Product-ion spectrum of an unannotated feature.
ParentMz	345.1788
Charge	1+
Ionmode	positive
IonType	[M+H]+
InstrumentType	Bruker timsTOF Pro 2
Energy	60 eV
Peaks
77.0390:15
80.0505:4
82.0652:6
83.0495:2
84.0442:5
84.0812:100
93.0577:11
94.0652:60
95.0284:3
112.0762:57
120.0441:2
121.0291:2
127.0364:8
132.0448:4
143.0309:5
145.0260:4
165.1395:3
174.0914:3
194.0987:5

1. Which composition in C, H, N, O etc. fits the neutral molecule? C17H23F3N2O2
2. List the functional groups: amide, secondary amine, benzene ring, piperidine, trifluoromethyl
3. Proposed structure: C1CC(C(=O)NCC(CC)Oc2ccccc2C(F)(F)F)CCN1
